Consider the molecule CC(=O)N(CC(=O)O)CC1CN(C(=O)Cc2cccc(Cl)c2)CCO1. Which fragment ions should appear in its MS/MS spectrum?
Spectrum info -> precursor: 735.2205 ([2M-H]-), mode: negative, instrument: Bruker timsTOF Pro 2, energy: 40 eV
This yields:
- m/z 150.996 (29) "C8H4ClO-"
- m/z 173.096 (21)
- m/z 215.103 (575) "C9H15N2O4-"
- m/z 325.096 (164) "C15H18ClN2O4-"
- m/z 367.107 (999) "C17H20ClN2O5-"
CCS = 260.3
